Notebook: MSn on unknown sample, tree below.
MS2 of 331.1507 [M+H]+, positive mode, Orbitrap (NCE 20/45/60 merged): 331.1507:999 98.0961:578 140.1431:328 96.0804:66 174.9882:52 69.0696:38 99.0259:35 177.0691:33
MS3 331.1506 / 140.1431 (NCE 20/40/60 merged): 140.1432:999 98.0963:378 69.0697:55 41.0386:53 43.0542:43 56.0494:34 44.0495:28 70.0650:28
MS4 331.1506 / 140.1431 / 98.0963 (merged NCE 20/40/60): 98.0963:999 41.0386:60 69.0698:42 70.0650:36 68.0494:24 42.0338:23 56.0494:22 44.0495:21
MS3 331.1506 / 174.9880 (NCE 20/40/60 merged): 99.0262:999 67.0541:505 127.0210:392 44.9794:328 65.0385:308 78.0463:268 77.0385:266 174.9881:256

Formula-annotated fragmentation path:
C15H27N2O2S2+, minus C6H9NO2S2 gives C9H18N+, minus C3H6 gives C6H12N+
C15H27N2O2S2+, minus C9H20N2 gives C6H7O2S2+
Question: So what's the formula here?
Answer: C15H26N2O2S2
Question: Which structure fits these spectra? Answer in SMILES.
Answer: O=S(=O)(NCC1CCN(C(C)C)CC1)c1ccc(CC)s1
